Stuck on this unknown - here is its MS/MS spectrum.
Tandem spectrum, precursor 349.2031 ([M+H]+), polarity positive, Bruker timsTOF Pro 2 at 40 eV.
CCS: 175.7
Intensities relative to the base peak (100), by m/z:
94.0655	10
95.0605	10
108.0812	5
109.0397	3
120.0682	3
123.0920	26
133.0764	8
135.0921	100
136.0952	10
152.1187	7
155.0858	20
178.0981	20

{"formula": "C21H24N4O", "smiles": "Cn1cc(C2CCN(C(=O)NCCc3ccc4ccccc4c3)C2)cn1"}
